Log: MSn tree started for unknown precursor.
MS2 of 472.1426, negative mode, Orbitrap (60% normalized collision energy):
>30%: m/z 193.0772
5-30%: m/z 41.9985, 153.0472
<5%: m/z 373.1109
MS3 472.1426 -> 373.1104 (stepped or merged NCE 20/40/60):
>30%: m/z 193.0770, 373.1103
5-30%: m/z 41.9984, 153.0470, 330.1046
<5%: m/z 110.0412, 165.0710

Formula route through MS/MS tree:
C25H19FN5O4- -(C4H5NO2)-> C21H14FN4O2-
- Which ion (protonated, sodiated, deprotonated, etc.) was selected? [M+HCOO]-
- Provide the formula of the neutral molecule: C24H18FN5O2
- Connectivity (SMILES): N#CCCn1cc(C(=O)Nc2ccc(F)c(C(N)=O)c2)c(-c2cccc3ccccc23)n1
